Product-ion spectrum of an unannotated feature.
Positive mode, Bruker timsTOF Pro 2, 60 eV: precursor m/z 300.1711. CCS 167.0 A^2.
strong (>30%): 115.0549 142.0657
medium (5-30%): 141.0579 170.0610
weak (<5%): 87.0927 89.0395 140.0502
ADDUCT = [M+H]+
NEUTRAL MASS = 299.1634
PRECURSOR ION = C17H22N3O2+
FRAGMENTS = 170.0610 C11H8NO+; 142.0657 C10H8N+; 141.0579 C10H7N+
FORMULA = C17H21N3O2
RDBE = 9
GROUPS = amide; alcohol; tertiary amine; benzene ring; pyrrolidine
SMILES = c1ccccc1-c1c[nH]cc1C(=O)N1CC(O)C(N(C)C)C1
